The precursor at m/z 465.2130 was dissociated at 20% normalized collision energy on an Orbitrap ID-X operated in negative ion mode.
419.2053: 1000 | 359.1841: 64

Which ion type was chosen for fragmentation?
[M+HCOO]-
Determine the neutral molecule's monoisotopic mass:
420.2148
Which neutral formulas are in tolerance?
C23H32O7 (0.0 ppm), C16H30ClFN8O2 (-3.9 ppm), C21H37FO3S2 (-4.8 ppm); 52 CHNOPSFCl formulas within 5 ppm
What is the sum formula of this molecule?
C23H32O7
What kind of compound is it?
Lipids and lipid-like molecules > Prenol lipids > Diterpenoids
Best-matching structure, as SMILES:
COC(=O)C1(C)CCC(O)C2(C)c3c(O)cc(C(C)C)cc3C(O)C(OC(C)=O)C12
